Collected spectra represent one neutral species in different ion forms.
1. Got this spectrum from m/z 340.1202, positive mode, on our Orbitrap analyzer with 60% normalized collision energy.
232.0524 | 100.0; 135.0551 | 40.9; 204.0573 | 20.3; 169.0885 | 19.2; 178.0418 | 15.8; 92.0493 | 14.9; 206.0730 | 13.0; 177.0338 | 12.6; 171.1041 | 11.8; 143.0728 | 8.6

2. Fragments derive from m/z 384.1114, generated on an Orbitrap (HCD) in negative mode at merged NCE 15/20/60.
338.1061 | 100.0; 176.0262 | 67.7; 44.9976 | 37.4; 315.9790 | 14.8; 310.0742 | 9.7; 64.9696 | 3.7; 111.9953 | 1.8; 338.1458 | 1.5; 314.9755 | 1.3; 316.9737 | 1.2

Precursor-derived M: 339.1129 from 340.1202 as [M+H]+; 339.1132 from 384.1114 as [M+HCOO]-.
- Formula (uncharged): C19H18ClN3O
- What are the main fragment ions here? from the [M+H]+ precursor, 232.0524 C13H11ClNO+, 204.0573 C12H11ClN+, 178.0418 C10H9ClN+, 169.0885 C12H11N+, 135.0551 C7H7N2O+
- Record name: 4-(4-CHLOROPHENYL)-1-ETHYL-N-[(PYRIDIN-3-YL)METHYL]-1H-PYRROLE-2-CARBOXAMIDE
- Give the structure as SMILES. CCn1cc(-c2ccc(Cl)cc2)cc1C(=O)NCc1cccnc1
